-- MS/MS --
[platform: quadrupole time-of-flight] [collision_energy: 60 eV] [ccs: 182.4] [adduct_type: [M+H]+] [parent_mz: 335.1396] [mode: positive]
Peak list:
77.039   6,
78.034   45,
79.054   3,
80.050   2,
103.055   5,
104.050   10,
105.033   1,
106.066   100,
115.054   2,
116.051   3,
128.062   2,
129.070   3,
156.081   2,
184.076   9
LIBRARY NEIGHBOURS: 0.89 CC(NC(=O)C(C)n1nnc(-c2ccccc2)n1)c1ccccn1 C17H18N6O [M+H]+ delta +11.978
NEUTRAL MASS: 334.1317
CANDIDATE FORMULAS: C17H19FN2O4 (-1.7 ppm), C20H18N2O3 (+1.7 ppm), C11H25F2N2O3PS (+9.5 ppm); 64 CHNOPSFCl formulas within 10 ppm
FORMULA: C20H18N2O3
FRAGMENTS: 184.076 C12H10NO+; 116.051 C8H6N+; 106.066 C7H8N+; 104.050 C7H6N+; 78.034 C5H4N+; 77.039 C6H5+
SMILES: CC(OC(=O)c1nc(-c2ccccc2)oc1C1CC1)c1ccccn1
NAME: 1-(pyridin-2-yl)ethyl 5-cyclopropyl-2-phenyl-1,3-oxazole-4-carboxylate
